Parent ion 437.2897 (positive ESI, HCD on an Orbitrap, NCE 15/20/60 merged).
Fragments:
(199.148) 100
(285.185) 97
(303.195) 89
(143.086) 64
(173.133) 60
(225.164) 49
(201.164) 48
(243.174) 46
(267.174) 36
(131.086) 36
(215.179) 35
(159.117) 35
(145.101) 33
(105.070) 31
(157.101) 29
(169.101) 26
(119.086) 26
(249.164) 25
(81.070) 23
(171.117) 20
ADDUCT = [M+H]+
CANDIDATE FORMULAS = C25H40O6 (-0.2 ppm), C19H33FN10O (+0.3 ppm), C20H41ClN4O4 (+1.8 ppm), C22H32N10 (+2.9 ppm), C23H45FO2S2 (-4.8 ppm); 26 CHNOPSFCl formulas within 5 ppm
FORMULA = C25H40O6
FRAGMENTS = 303.195 C19H27O3+, 285.185 C19H25O2+, 199.148 C15H19+
SMILES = CCC(C)(C)C(=O)OC1CC(C)C=C2C=CC(C)C(CCC(O)CC(O)CC(=O)O)C21
NAME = Simvastatin acid
